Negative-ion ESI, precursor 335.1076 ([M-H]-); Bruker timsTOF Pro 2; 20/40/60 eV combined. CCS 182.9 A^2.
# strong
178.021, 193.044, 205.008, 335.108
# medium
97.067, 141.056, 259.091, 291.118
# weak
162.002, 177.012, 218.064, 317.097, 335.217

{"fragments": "291.118 C15H19N2O2S-; 259.091 C14H15N2OS-; 205.008 C9H5N2O2S-; 193.044 C9H9N2OS-; 178.021 C8H6N2OS-; 141.056 C7H9O3-; 97.067 C6H9O-", "neutral_losses": "CO2 (carbon dioxide) to 291.118", "formula": "C16H20N2O4S", "groups": "carboxylic acid, amide, methoxy, benzene ring, thiazole", "smiles": "O=C(CC(C)(C)CC(=O)O)Nc1cc2sc(C)nc2cc1OC", "name": "4-[(5-methoxy-2-methyl-1,3-benzothiazol-6-yl)carbamoyl]-3,3-dimethylbutanoic acid"}
